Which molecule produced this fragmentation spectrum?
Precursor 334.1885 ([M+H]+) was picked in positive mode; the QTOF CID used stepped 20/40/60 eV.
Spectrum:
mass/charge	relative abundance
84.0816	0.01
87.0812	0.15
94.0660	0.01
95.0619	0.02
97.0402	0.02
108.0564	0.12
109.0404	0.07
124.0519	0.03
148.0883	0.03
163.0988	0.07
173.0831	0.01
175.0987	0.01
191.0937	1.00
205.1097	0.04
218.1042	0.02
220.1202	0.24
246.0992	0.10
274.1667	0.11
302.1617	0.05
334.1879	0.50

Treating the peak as [M+H]+ leaves a neutral of 334.1885 - 1.0073 = 333.1812 Da.
Filtering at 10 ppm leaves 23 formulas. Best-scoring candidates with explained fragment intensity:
C13H24FN5O4 0.0 ppm, 99%
C14H28N3O4P -1.6 ppm, 100%
C16H23N5O3 +3.4 ppm, 100%
Result: C16H23N5O3 (+3.4 ppm, RDBE 8). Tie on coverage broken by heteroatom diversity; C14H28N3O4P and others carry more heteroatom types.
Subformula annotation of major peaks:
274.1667 C14H20N5O+, loss of C2H4O2
246.0992 C11H12N5O2+, loss of C5H12O
220.1202 C10H14N5O+, loss of C6H10O2
191.0937 C9H11N4O+, loss of C7H13NO2
109.0404 C5H5N2O+, loss of C11H19N3O2
108.0564 C5H6N3+, loss of C11H18N2O3
87.0812 C5H11O+, loss of C11H13N5O2
Cleaved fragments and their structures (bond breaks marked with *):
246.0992 *C(=O)N1CC(C)(c2nnc(-c3cn(C)cn3)o2)C1
220.1202 *N1CC(C)(c2nnc(-c3cn(C)cn3)o2)C1
87.0812 *C(OC)C(C)C
Result: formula C16H23N5O3, SMILES COC(C(=O)N1CC(C)(c2nnc(-c3cn(C)cn3)o2)C1)C(C)C
